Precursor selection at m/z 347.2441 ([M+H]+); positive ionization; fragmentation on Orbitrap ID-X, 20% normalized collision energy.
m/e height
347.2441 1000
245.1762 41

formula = C19H30N4O2
precursor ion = C19H31N4O2+
smiles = CN(C)c1cccc(CNC(=O)C2CCCN(C(=O)C(C)(C)C)C2)n1
name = N-{[6-(dimethylamino)pyridin-2-yl]methyl}-1-(2,2-dimethylpropanoyl)piperidine-3-carboxamide
